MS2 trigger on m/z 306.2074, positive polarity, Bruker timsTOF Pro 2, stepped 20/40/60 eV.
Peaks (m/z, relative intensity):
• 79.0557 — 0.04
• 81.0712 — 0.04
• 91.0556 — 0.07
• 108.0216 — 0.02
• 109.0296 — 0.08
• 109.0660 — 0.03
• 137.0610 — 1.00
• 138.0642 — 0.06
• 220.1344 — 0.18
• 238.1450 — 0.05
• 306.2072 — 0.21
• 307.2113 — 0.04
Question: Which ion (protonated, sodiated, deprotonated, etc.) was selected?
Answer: [M+H]+
Question: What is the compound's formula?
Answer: C18H27NO3
Question: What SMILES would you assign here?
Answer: CCCc1occc1C(=O)N1CCC(OC2CCCC2)CC1
